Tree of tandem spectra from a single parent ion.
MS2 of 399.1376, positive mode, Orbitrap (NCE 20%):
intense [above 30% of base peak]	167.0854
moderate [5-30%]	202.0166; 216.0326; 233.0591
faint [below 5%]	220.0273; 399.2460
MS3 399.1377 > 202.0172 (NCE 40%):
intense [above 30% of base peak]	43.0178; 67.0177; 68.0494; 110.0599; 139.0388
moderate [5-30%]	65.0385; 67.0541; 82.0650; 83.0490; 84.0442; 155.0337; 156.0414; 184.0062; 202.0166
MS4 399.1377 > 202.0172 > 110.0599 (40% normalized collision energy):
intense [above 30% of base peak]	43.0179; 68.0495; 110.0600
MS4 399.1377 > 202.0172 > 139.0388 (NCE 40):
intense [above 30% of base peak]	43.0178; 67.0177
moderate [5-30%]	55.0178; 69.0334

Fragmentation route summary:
C21H23N2O4S+ -(C14H15N)-> C7H8NO4S+
Precursor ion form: [M+H]+
Formula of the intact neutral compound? C21H22N2O4S
Suggested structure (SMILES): Cc1oc(C)c(S(N)(=O)=O)c1C(=O)N(C)Cc1ccccc1-c1ccccc1
